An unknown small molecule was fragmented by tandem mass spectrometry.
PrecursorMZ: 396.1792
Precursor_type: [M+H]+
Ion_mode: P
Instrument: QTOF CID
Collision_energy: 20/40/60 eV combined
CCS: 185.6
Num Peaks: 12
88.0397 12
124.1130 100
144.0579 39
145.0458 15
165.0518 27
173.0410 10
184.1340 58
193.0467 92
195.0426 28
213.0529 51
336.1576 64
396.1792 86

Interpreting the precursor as [M+H]+ gives M = 396.1792 - 1.0073, i.e. 395.1719 Da.
Taking C21H24F3NO3 from the 92 candidates at 10 ppm (+2.8 ppm error, RDBE 9).
The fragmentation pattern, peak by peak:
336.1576 C19H21F3NO+, loss of C2H4O2
213.0529 C11H8F3O+, loss of C10H17NO2
195.0426 C11H6F3+, loss of C10H19NO3
184.1340 C10H18NO2+, loss of C11H7F3O
124.1130 C8H14N+, loss of C13H11F3O3
88.0397 C3H6NO2+, loss of C18H19F3O
What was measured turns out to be COC(=O)C1CC2CCCCC2N1C(=O)C1CC1c1ccccc1C(F)(F)F, i.e. C21H24F3NO3.
